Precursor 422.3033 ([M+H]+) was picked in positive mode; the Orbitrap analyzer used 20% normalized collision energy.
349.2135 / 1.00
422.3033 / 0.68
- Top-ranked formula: C24H35N7
- What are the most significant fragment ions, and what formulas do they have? 349.2135 C20H25N6+
- Candidate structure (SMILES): CCN(CC)CCCC(C)Nc1nc(C)cc(Nc2ccc3nc(C)cc(N)c3c2)n1
